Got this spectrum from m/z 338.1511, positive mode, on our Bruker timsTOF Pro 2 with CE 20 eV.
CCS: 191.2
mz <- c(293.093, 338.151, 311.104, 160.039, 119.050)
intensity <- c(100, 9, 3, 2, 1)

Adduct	[M+H]+
Formula	C19H19N3O3
Smiles	CCNC(=O)c1cccc(CNC(=O)c2ccc3c(c2)CC(=O)N3)c1
Name	N-{[3-(ethylcarbamoyl)phenyl]methyl}-2-oxo-2,3-dihydro-1H-indole-5-carboxamide
